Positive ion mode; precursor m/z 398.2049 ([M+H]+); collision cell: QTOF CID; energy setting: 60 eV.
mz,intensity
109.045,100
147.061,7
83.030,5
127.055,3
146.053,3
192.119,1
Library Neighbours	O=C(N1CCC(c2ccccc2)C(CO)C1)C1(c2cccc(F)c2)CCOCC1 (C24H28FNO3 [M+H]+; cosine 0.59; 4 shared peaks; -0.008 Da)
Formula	C23H25F2N3O
Smiles	O=C(NC1CCN(Cc2ccc(F)cc2)CC1)NC1C2Cc3cc(F)ccc3C21
Name	3-{4-fluoro-1H,1aH,6H,6aH-cyclopropa[a]inden-1-yl}-1-{1-[(4-fluorophenyl)methyl]piperidin-4-yl}urea
